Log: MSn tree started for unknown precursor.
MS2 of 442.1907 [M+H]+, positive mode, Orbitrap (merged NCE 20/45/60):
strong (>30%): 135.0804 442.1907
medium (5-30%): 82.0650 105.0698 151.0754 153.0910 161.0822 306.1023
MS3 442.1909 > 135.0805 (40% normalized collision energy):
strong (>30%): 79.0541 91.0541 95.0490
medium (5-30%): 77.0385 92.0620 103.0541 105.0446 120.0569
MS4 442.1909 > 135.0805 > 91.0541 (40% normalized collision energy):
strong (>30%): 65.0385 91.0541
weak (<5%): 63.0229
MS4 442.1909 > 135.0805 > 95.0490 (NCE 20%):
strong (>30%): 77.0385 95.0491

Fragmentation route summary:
C22H28N5O3S+ -(C13H17N5O2S)-> C9H11O+ -(C2H4O)-> C7H7+
C22H28N5O3S+ -(C13H17N5O2S)-> C9H11O+ -(C3H4)-> C6H7O+
Molecular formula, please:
C22H27N5O3S
Identify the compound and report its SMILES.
c1(S(=O)(=O)N2CCC(c3nnc4ccc(C5CC5)nn34)CC2)cc(C)c(OC)cc1C
